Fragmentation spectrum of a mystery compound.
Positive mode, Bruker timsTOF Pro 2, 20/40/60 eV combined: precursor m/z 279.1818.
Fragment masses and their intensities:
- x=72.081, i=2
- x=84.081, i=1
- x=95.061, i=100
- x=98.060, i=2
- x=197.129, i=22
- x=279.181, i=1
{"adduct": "[M+H]+", "formula": "C14H22N4O2", "groups": "amide; lactam; pyrazole", "smiles": "CC(C)N(Cc1cnn(C)c1)C(=O)C1CC(=O)N(C)C1"}
